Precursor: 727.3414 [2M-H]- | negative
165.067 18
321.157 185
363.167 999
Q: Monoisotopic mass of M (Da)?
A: 364.1747
Q: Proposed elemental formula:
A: C17H24N4O5
Q: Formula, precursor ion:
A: C34H47N8O10-
Q: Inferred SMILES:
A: CC(=O)N(CC(=O)O)CC1CN(C(=O)c2cc(C3CC3)n(C)n2)CCO1
Q: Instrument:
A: Bruker timsTOF Pro 2
Q: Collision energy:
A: 40 eV
Q: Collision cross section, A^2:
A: 256.5
